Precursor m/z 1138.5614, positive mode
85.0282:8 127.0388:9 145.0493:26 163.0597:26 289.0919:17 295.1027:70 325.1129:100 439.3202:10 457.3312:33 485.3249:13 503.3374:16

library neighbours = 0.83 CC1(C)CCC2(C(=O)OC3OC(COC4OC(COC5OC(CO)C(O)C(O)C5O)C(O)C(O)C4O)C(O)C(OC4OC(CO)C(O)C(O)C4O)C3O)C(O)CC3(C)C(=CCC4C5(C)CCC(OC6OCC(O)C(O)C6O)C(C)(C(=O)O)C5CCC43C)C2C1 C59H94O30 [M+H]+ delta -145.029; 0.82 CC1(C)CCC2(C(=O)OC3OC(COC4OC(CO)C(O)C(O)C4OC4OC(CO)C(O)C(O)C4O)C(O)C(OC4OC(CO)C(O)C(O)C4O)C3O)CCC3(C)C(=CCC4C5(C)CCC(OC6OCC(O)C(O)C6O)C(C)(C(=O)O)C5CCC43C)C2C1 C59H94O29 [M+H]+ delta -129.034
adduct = [M+NH4]+
formula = C53H84O25
precursor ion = C53H88NO25+
fragments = 163.0597 C6H11O5+; 145.0493 C6H9O4+; 127.0388 C6H7O3+
np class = Terpenoids; Triterpenoids; Oleanane triterpenoids
groups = carboxylic acid, ester, alcohol, glycoside
name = Saponarioside G
smiles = CC1(C)CCC2(C(=O)OC3OC(COC4OC(CO)C(O)C(O)C4O)C(O)C(OC4OC(CO)C(O)C(O)C4O)C3O)C(O)CC3(C)C(=CCC4C5(C)CCC(OC6OCC(O)C(O)C6O)C(C)(C(=O)O)C5CCC43C)C2C1
main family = Caryophyllaceae
instrument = Orbitrap ID-X
collision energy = NCE 15
